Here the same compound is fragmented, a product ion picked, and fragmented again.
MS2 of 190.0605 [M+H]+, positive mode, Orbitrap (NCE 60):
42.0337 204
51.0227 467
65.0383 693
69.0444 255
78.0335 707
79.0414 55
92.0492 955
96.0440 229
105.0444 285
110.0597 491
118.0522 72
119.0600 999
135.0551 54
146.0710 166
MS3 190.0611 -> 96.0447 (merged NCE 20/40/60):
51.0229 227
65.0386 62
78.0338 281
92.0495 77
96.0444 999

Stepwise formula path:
C9H8N3O2+ -(C4H2N2O)-> C5H6NO+
Give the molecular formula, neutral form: C9H7N3O2
Structure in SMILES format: O=C(O)c1ccc(-n2ccnc2)cn1
